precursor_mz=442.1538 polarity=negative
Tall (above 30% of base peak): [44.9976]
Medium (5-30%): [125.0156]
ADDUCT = [M+HCOO]-
CANDIDATE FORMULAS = C22H24ClN3O2 (-0.3 ppm), C17H25Cl2N7 (+1.9 ppm), C11H27Cl2F2N7O2 (-3.9 ppm); 54 CHNOPSFCl formulas within 5 ppm
FORMULA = C22H24ClN3O2
NAME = N-[2-(4-CHLOROPHENYL)ETHYL]-5-METHYL-6-OXO-5H,6H,6AH,7H,8H,9H,10H-PYRIDO[1,2-A]QUINOXALINE-3-CARBOXAMIDE
SMILES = CN1C(=O)C2CCCCN2c2ccc(C(=O)NCCc3ccc(Cl)cc3)cc21
INSTRUMENT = Orbitrap ID-X
COLLISION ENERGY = NCE 60
